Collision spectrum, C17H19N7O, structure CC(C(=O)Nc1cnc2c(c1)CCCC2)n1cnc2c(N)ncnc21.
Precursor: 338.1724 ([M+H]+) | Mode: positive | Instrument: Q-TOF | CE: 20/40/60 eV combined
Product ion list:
{135.068, 0.04} {136.063, 0.07}(C5H6N5+) {145.052, 0.07}(C7H5N4+) {149.108, 0.06}(C9H13N2+) {162.078, 0.48}(C7H8N5+) {175.124, 0.31}(C11H15N2+) {338.174, 1.00}(C17H20N7O+)
Collision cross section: 186.0
